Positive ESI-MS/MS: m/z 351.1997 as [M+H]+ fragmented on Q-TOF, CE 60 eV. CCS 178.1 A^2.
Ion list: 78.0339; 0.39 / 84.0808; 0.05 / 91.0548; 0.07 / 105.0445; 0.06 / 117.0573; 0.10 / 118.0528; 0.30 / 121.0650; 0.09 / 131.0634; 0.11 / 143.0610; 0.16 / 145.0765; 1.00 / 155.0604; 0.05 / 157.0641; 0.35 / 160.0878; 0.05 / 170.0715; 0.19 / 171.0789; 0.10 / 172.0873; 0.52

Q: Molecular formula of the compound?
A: C18H24F2N4O
Q: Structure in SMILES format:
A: CC1(C)Cc2c(cnn2-c2ccccn2)CN(CCOCC(F)F)C1
Q: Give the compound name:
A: 2-{5-[2-(2,2-difluoroethoxy)ethyl]-7,7-dimethyl-1H,4H,5H,6H,7H,8H-pyrazolo[4,3-c]azepin-1-yl}pyridine
